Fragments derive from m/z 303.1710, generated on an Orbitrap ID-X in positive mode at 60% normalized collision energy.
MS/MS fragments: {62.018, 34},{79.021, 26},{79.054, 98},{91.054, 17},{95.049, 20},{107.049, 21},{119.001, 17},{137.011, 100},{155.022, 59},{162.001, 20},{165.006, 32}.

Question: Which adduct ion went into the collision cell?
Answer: [M+H]+
Question: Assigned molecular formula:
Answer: C17H22N2O3
Question: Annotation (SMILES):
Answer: c1ccccc1CCCNC(=O)NCCC(O)c1ccoc1
